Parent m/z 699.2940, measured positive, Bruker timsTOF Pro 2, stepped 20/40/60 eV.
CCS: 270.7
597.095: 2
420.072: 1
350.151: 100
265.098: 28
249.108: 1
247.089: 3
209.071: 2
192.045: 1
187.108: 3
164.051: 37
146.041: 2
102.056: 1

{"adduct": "[2M+H]+", "formula": "C17H20FN3O4", "fragments": "350.151 C17H21FN3O4+, 265.098 C13H14FN2O3+", "groups": "amide, lactam, carbamate, benzene ring, aryl fluoride", "smiles": "O=C1CC(C(=O)N2CC(OC(=O)NC(C)C)C2)c2ccc(F)cc2N1"}
